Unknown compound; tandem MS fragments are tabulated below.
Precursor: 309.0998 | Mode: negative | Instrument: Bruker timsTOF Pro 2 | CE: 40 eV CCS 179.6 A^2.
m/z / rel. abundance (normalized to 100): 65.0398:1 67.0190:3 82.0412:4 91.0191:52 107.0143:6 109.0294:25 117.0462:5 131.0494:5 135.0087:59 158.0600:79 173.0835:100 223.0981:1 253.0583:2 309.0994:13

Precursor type [M-H]-; M(neutral) = 309.0998 + 1.0073 = 310.1071 Da.
Mass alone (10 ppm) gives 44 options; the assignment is C16H14N4O3, error +1.6 ppm, RDBE 12.
Candidate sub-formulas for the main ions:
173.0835 C9H9N4-, loss of C7H4O3
135.0087 C7H3O3-, loss of C9H10N4
109.0294 C6H5O2-, loss of C10H8N4O
107.0143 C6H3O2-, loss of C10H10N4O
91.0191 C6H3O-, loss of C10H10N4O2
82.0412 C3H4N3-, loss of C13H9NO3
The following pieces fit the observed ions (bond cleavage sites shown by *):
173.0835 *Nc1cccc(-c2ncn(C)n2)c1
135.0087 *C(=O)c1ccc(O)cc1O
109.0294 *c1ccc(O)cc1O
107.0143 *c1ccc(O)cc1O
Compound: Cn1cnc(-c2cccc(NC(=O)c3ccc(O)cc3O)c2)n1; Formula: C16H14N4O3
